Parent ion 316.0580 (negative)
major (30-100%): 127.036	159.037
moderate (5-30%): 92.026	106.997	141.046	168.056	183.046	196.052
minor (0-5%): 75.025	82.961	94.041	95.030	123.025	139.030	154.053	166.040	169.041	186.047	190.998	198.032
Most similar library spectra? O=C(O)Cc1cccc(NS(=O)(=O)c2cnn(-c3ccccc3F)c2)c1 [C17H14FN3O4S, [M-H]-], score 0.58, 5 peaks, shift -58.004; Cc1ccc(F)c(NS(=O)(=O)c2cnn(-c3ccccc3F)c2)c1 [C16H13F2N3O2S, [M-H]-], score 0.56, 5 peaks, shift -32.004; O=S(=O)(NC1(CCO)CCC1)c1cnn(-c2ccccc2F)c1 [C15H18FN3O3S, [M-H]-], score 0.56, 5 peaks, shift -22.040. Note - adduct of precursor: [M-H]-. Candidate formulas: C12H13F2N3O3S (+2.2 ppm), C11H15ClF3NO4 (+3.5 ppm), C8H13F2N3O8 (-5.7 ppm), C14H14ClF2NO3 (+7.1 ppm), C14H12ClN5O2 (-8.4 ppm); 65 CHNOPSFCl formulas within 10 ppm. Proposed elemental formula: C12H13F2N3O3S. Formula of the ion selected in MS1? C12H12F2N3O3S-. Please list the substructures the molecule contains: alcohol; sulfonamide; benzene ring; pyrazole. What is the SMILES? FC(F)c1ccccc1S(=O)(=O)Nc1cnn(CCO)c1. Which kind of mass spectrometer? Bruker timsTOF Pro 2. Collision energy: 60 eV. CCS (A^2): 164.3.
